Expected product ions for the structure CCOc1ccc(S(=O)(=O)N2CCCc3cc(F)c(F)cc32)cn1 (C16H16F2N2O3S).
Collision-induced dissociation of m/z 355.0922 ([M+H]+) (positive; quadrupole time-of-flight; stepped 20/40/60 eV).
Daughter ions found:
large, 30-100%: 95.0374 160.0075 [C5H6NO3S+] 168.0631 [C9H8F2N+] 169.0708 327.0620 [C14H13F2N2O3S+] 355.0930 [C16H17F2N2O3S+] | medium, 5-30%: 123.0690 188.0389 [C7H10NO3S+]
